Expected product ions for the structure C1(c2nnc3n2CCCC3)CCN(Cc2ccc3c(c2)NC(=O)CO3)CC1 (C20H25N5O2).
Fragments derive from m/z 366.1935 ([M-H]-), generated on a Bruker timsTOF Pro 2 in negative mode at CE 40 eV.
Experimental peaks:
big peaks, 30-100%: 338.198 [C19H24N5O-],366.193 [C20H24N5O2-]
mid-size peaks, 5-30%: 131.036,133.052,161.048
small peaks, 0-5%: 132.043,134.062 [C8H8NO-],336.183 [C19H22N5O-]
Ion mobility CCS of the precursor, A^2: 203.4
